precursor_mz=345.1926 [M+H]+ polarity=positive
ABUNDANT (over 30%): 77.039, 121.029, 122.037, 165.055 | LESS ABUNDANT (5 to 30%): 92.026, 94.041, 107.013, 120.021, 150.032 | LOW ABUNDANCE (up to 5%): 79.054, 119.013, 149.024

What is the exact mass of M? 344.1848. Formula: C18H24N4O3. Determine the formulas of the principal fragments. 165.055 C9H9O3+; 149.024 C8H5O3+; 121.029 C7H5O2+; 119.013 C7H3O2+; 94.041 C4H4N3+; 92.026 C4H2N3+; 79.054 C6H7+; 77.039 C6H5+. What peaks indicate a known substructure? 77.039 = phenyl. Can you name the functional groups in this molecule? amide; methoxy; benzene ring; piperidine. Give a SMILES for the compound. CCn1cnnc1C1CCN(C(=O)c2cccc(OC)c2OC)CC1. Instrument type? Bruker timsTOF Pro 2. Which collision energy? 60 eV. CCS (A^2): 178.8.
